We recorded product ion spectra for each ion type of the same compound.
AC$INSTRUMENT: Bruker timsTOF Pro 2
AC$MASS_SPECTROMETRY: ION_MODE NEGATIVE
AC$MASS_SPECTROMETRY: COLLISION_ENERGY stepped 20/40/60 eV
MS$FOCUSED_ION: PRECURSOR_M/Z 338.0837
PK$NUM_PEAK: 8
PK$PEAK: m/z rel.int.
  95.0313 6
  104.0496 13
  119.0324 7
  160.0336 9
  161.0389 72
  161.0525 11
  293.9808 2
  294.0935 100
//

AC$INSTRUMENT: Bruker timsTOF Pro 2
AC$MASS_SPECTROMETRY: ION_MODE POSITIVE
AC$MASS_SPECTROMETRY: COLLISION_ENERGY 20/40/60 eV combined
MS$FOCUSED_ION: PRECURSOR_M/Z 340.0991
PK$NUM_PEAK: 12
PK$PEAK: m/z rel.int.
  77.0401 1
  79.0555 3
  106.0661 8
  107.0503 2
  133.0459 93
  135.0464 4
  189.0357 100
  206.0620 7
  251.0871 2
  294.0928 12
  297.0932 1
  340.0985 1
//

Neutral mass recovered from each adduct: 339.0910 from 338.0837 as [M-H]-; 339.0918 from 340.0991 as [M+H]+.
Empirical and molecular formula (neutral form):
C19H14FNO4
Which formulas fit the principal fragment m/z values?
from the [M+H]+ precursor, 294.0928 C18H13FNO2+; 206.0620 C11H9FNO2+; 189.0357 C11H6FO2+; 133.0459 C9H6F+
Output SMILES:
c1cc(-c2ccc(F)cc2)oc1C(=O)NC(C(=O)O)c1ccccc1
